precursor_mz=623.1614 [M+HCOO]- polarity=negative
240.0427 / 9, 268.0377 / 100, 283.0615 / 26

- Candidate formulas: C27H30O14 (-0.6 ppm), C29H24F2N4O7 (+3.3 ppm), C19H31ClN10O5S2 (+4.0 ppm); 405 CHNOPSFCl formulas within 5 ppm
- Formula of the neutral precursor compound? C27H30O14
- Annotated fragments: 283.0615 C16H11O5-; 268.0377 C15H8O5-; 240.0427 C14H8O4-
- Elucidated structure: COc1cc2c(=O)c(-c3ccc(O)cc3)coc2cc1OC1OC(COC2OCC(O)C(O)C2O)C(O)C(O)C1O
- What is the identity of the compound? 6''-O-xylosyl-glycitin
- Which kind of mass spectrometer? Orbitrap ID-X
- CE: 60% (normalized)
